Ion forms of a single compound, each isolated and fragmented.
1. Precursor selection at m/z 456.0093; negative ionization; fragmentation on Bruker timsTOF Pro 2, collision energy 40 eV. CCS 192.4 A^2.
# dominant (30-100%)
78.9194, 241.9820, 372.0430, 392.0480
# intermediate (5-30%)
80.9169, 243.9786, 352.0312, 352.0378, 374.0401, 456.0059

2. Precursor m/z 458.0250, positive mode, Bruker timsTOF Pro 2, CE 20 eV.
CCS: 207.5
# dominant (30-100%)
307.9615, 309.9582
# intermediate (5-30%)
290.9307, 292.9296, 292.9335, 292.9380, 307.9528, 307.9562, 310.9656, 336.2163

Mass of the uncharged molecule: 457.0166 from 456.0093 as [M-H]-; 457.0177 from 458.0250 as [M+H]+.
Write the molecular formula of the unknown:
C16H19BrF3NO4S
Major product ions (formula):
from the [M-H]- precursor, 78.9194 Br-
Output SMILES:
CCOC(=O)c1ccc(S(=O)(=O)NC2CCCC(C(F)(F)F)C2)c(Br)c1
